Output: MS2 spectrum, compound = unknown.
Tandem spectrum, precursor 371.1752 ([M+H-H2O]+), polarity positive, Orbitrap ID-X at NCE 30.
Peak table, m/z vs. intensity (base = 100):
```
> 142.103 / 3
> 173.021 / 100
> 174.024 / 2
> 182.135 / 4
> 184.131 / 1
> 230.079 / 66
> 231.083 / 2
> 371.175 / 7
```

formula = C17H24BF3N2O4
groups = amide, benzene ring, trifluoromethyl
smiles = CC(C)CC(NC(=O)C(C)(C)NC(=O)c1ccccc1C(F)(F)F)B(O)O
